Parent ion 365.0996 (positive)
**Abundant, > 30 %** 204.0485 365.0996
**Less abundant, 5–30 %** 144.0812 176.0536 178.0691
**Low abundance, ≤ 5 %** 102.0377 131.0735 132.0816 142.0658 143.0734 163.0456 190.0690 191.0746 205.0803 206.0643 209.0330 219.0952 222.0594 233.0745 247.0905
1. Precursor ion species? [M+H]+
2. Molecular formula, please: C17H20N2O3S2
3. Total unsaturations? 9
4. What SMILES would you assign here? Cc1cc(C)c2c(C)c(C(=O)N3CCSCC3CC(=O)O)sc2n1
5. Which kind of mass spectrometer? Bruker timsTOF Pro 2
6. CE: 20/40/60 eV combined
7. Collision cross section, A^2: 182.9
